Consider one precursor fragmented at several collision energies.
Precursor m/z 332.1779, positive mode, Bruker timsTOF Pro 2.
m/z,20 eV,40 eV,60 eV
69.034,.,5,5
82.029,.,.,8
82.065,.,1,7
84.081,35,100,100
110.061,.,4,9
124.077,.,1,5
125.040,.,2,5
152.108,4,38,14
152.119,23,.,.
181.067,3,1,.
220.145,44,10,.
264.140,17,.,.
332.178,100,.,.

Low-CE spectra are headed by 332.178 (C18H23FN3O2+); high-CE spectra are headed by 84.081 (C5H10N+).
Question: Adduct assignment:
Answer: [M+H]+
Question: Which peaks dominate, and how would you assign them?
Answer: 264.140 C15H19FNO2+; 84.081 C5H10N+
Question: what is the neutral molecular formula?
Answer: C18H22FN3O2
Question: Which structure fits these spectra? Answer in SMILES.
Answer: O=C(CCCOc1cccc(F)c1)N1CCCC(n2cccn2)C1
